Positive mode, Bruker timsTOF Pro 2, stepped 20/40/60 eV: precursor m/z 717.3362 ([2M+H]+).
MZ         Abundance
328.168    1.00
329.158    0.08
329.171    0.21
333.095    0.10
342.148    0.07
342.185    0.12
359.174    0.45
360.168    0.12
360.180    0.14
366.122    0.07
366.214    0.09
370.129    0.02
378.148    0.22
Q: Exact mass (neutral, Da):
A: 358.1641
Q: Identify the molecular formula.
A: C18H22N4O4
